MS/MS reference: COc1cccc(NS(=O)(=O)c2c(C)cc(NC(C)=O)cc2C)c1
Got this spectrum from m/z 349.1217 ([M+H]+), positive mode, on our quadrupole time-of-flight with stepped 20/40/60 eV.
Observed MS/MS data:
    77.040 ... 12 [C6H5+]
    91.055 ... 10 [C7H7+]
    93.065 ... 29
    94.066 ... 19 [C6H8N+]
    103.055 ... 8 [C8H7+]
    120.082 ... 100 [C8H10N+]
    121.081 ... 28
    122.062 ... 6
    122.096 ... 10 [C8H12N+]
    123.069 ... 60 [C7H9NO+]
    136.076 ... 12
    162.092 ... 96 [C10H12NO+]
    164.108 ... 43 [C10H14NO+]
    178.087 ... 11
    190.098 ... 9
    226.054 ... 35 [C10H12NO3S+]
Ion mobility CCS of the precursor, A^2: 181.3
